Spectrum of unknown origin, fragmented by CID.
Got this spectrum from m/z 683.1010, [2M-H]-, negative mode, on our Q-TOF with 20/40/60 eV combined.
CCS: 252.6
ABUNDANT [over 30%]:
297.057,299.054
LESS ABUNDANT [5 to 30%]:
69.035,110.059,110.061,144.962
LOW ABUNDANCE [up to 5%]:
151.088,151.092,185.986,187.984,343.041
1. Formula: C15H16Cl2N2O3
2. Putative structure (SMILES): Cc1noc(C)c1CN(C)C(C(=O)O)c1ccc(Cl)cc1Cl
